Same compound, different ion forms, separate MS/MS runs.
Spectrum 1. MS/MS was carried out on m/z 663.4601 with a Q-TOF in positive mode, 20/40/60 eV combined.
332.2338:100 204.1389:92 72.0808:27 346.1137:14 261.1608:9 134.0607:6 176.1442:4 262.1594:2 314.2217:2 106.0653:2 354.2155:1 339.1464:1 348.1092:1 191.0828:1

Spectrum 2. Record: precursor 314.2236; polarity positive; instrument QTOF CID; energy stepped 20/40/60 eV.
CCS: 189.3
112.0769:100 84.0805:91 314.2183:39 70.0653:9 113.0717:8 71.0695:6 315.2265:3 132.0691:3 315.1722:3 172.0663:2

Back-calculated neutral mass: 331.2264 from 663.4601 as [2M+H]+; 331.2269 from 314.2236 as [M+H-H2O]+.
State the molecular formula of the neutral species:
C19H29N3O2
Determine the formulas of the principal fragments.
from the [M+H-H2O]+ precursor, 113.0717 C5H9N2O+, 112.0769 C6H10NO+, 84.0805 C5H10N+, 70.0653 C4H8N+
Putative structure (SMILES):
Cc1c(NC(C)C(C)C)cccc1C(=O)NCC(=O)N1CCCC1
